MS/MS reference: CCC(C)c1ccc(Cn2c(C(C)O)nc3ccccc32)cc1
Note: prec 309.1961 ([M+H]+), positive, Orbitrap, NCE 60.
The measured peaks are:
MZ=147.1166, y=38
MZ=119.0853, y=35
MZ=118.0775, y=20
MZ=117.0697, y=8
MZ=105.0696, y=80
MZ=91.0539, y=100
MZ=55.0540, y=3
